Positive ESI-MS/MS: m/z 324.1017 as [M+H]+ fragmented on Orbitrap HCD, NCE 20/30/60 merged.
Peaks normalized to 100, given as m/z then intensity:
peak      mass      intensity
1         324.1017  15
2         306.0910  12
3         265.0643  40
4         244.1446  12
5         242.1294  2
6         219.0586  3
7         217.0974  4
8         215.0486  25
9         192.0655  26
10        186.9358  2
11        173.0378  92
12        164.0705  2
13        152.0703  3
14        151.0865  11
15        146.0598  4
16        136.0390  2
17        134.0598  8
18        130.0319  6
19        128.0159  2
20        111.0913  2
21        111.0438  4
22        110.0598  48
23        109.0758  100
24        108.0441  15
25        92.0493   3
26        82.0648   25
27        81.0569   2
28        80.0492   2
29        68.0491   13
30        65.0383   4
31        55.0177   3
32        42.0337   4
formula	C14H17N3O4S
rdbe	8
smiles	CC1=NS(=O)(=O)NC(C)=C1CCC(=O)Nc1ccc(O)cc1
